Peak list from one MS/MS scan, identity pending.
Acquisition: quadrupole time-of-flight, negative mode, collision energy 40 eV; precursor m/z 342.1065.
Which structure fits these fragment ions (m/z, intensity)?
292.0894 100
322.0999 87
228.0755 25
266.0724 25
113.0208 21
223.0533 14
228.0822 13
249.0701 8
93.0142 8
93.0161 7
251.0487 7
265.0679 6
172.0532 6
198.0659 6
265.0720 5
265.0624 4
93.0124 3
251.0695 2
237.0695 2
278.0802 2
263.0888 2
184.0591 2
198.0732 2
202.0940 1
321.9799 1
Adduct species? [M-H]-. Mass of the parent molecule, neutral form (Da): 343.1132. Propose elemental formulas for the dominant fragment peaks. 322.0999 C18H13FN3O2-, 292.0894 C17H11FN3O-, 266.0724 C18H8N3-, 113.0208 C6H3F2-, 93.0142 C6H2F-. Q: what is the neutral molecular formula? C18H15F2N3O2. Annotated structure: O=C(Nc1ccc2[nH]c(C3CCCO3)nc2c1)c1c(F)cccc1F.
